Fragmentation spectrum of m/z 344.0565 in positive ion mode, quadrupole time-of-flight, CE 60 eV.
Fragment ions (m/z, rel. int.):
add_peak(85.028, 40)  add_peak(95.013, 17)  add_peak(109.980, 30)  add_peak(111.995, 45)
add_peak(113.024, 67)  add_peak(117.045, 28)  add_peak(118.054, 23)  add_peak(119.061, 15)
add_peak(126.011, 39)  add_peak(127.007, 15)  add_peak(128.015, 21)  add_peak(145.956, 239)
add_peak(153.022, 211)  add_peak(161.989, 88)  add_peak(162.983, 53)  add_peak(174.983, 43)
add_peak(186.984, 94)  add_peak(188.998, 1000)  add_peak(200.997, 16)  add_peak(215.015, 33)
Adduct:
[M+H]+
Neutral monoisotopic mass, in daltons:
343.0490
Composition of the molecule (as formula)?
C14H15Cl2N3O3
So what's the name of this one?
2-[4-(3,5-dichloropyridin-2-yl)piperazine-1-carbonyl]cyclopropane-1-carboxylic acid
Connectivity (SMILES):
O=C(O)C1CC1C(=O)N1CCN(c2ncc(Cl)cc2Cl)CC1
